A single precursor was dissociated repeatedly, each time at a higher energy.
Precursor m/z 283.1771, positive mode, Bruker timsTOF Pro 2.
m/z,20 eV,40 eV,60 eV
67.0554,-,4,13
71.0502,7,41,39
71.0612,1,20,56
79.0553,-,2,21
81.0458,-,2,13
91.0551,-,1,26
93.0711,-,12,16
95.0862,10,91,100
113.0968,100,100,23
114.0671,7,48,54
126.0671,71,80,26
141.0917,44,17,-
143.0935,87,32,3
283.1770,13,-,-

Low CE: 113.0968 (C7H13O+) most intense. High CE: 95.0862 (C7H11+) most intense.
1. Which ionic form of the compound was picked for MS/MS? [M+H]+
2. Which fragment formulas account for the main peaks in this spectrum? 143.0935 C5H11N4O+, 141.0917 C8H13O2+, 126.0671 C5H8N3O+, 114.0671 C4H8N3O+, 113.0968 C7H13O+, 95.0862 C7H11+, 93.0711 C7H9+, 91.0551 C7H7+
3. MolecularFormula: C13H22N4O3
4. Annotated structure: O=C(NCc1nc(N(C)C)no1)C1CCCOC1CC
